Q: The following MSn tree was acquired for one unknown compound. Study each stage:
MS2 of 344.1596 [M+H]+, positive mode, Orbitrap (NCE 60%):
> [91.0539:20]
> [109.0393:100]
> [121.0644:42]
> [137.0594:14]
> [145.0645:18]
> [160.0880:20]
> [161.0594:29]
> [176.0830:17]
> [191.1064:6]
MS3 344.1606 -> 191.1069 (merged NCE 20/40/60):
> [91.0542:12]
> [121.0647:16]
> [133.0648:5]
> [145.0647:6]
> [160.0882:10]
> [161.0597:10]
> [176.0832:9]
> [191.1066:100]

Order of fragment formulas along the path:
C18H22N3O4+ -(C6H7N3O2)-> C12H15O2+
Top-ranked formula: C18H21N3O4
Structure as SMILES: COc1ccc(OC)c(C2CCCN2C(=O)c2ccnc(OC)n2)c1
